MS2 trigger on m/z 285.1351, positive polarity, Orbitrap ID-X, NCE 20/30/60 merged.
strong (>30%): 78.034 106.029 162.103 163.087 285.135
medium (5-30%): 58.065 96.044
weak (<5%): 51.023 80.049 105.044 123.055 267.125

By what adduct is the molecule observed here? [M+H]+
Formula: C15H16N4O2
What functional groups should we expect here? amide, pyridine
What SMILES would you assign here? CC(CNC(=O)c1cccnc1)NC(=O)c1cccnc1
Which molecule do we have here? Nicaraven
